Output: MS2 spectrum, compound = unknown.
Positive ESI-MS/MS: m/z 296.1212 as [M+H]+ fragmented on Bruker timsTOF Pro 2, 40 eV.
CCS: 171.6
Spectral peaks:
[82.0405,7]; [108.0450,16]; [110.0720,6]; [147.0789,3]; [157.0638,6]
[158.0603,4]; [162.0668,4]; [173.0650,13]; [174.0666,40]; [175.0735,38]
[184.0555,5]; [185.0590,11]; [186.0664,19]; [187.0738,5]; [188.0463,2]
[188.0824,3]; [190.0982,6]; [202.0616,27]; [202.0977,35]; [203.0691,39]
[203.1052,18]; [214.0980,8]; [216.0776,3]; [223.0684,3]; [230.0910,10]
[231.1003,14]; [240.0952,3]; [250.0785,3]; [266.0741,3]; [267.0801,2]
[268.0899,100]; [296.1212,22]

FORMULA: C14H15F2N3O2
RDBE: 8
SMILES: CCn1ccnc(Nc2ccc(OCC(F)F)cc2)c1=O
